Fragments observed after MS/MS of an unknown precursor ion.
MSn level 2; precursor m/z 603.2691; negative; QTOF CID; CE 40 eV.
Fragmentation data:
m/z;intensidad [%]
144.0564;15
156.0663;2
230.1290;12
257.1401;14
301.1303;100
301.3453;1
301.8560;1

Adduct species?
[2M-H]-
Based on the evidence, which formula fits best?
C15H18N4O3
SMILES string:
CCC(C)C(NC(=O)c1cnn(-c2cccnc2)c1)C(=O)O
